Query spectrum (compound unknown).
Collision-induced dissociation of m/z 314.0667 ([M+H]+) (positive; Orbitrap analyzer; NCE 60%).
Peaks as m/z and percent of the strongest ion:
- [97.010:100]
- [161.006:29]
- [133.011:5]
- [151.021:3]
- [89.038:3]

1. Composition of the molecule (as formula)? C17H15NOS2
2. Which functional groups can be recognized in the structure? amide; benzene ring; thiophene
3. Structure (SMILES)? O=C(c1cc2ccccc2s1)N(Cc1ccsc1)C1CC1
